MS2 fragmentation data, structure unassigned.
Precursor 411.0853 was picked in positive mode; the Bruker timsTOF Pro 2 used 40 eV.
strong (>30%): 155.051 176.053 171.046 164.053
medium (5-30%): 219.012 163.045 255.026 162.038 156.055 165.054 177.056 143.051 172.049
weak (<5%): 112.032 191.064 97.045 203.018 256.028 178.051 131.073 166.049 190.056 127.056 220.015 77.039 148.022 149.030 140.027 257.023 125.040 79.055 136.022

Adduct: [M+H]+
Formula: C18H19FN2O4S2
Smiles: COc1cc(F)c(S(=O)(=O)NCC(C)c2nc3ccccc3s2)cc1OC
